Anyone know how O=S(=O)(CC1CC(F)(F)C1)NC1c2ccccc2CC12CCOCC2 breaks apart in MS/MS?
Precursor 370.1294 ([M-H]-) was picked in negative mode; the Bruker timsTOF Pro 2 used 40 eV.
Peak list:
63.9627 <11> = O2S-
78.9735 <20> = HNO2S-
143.0039 <9> = C5H5NO2S-
144.0120 <34> = C5H6NO2S-
164.0185 <96> = C5H7FNO2S-
169.0136 <14> = C5H7F2O2S-
172.1123 <20> = C12H14N-
184.0258 <100> = C5H8F2NO2S-
266.0856 <26> = C13H16NO3S-
330.1178 <19> = C18H20NO3S-
350.1245 <13> = C18H21FNO3S-
370.1292 <74> = C18H22F2NO3S-
Collision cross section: 183.5
